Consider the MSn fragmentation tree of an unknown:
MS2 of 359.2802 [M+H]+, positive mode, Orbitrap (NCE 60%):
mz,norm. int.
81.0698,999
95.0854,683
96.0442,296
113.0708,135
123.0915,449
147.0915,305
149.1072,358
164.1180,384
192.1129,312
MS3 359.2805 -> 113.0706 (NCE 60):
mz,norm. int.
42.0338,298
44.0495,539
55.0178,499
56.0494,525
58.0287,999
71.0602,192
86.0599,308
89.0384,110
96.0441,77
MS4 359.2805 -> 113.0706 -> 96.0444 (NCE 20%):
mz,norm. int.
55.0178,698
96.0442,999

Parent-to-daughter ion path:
C21H35N4O+ -(C16H26N2)-> C5H9N2O+ -(H3N)-> C5H6NO+
1. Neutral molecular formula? C21H34N4O
2. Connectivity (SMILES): Cc1nn(C)c(C)c1C1C(NC2CCC3(CCCC3)CC2)CC(=O)N1C
